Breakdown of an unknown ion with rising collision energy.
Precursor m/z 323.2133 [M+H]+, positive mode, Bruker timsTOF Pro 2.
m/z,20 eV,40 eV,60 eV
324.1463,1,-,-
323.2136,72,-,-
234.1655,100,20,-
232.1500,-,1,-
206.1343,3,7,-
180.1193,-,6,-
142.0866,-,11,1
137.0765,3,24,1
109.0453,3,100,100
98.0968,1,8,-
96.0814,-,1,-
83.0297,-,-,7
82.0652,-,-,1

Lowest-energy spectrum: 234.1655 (C15H21FN+) on top. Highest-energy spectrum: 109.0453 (C7H6F+) on top.
Can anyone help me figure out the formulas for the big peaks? 234.1655 C15H21FN+; 142.0866 C7H12NO2+; 137.0765 C9H10F+; 109.0453 C7H6F+. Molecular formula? C18H27FN2O2. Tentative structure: CC(CN1CCCC(N(C)CC(=O)O)CC1)c1ccc(F)cc1.
